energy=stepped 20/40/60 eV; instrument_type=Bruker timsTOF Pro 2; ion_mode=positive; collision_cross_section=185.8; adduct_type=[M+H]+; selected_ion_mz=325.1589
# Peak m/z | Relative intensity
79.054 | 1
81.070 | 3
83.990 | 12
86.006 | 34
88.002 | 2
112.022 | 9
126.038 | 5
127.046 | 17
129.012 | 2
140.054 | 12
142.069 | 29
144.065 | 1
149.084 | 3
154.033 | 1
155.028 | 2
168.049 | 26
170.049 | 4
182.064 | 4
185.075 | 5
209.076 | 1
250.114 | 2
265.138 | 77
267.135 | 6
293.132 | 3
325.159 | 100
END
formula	C16H24N2O3S
smiles	COC(=O)C1(NC(=O)c2cnc(C(C)(C)C)s2)CCCCC1
name	methyl 1-(2-tert-butyl-1,3-thiazole-5-amido)cyclohexane-1-carboxylate
